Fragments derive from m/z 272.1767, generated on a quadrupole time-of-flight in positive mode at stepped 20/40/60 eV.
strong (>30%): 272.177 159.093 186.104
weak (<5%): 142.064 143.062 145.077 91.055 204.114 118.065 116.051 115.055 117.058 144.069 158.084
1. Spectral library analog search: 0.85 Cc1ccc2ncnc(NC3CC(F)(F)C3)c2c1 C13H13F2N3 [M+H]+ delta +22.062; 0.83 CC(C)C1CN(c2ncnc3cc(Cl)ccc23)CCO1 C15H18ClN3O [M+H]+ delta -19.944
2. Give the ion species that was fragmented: [M+H]+
3. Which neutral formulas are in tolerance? C8H23ClFN7 (+2.5 ppm), C16H21N3O (+3.5 ppm), C10H23F2N3O3 (-4.9 ppm), C9H18FN9 (+9.2 ppm); 9 CHNOPSFCl formulas within 10 ppm
4. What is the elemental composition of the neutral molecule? C16H21N3O
5. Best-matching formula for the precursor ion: C16H22N3O+
6. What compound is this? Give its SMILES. C1(C)(C)OCCN(c2ncnc3c(C)cccc23)C1C
